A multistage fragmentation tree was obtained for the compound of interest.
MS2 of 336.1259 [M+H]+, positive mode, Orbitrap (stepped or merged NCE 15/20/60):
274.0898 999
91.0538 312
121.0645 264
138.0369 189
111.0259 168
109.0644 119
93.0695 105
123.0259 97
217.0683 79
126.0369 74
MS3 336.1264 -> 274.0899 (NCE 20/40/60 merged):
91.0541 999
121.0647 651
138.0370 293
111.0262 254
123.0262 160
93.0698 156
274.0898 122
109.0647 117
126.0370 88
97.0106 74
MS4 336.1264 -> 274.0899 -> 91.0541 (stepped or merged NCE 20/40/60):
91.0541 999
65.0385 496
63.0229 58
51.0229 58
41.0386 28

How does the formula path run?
C17H22NO4S+ -(C2H6O2)-> C15H16NO2S+ -(C8H9NO2S)-> C7H7+
FORMULA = C17H21NO4S
SMILES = c1(C(CNC(=O)COc2ccccc2C)OCCO)ccsc1
